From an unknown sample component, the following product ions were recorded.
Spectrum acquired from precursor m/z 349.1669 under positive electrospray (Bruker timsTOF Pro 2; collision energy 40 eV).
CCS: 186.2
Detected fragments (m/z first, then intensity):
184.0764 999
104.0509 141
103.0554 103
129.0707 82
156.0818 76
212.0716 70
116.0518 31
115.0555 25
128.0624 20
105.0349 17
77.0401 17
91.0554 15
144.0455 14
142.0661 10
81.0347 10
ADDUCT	[M+H]+
FORMULA	C20H20N4O2
SMILES	C#CCCC1(CCNC(=O)c2nc(-c3ccccc3)oc2C2CC2)N=N1
